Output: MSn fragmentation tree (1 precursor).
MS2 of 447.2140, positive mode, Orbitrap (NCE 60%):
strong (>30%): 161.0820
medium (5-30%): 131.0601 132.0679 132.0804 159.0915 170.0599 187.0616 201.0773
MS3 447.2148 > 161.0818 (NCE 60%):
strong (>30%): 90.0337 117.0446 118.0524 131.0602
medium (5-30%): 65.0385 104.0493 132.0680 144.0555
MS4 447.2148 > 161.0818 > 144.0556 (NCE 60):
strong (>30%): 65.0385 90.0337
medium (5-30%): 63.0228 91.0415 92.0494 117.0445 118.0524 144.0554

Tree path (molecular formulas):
C24H27N6O3+ -(C16H18N2O3)-> C8H9N4+ -(H3N)-> C8H6N3+
1. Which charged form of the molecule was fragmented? [M+H]+
2. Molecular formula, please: C24H26N6O3
3. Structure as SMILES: c1ccc2ncnc(NNC(=O)C(Cc3c[nH]c4ccccc34)NC(=O)OC(C)(C)C)c2c1
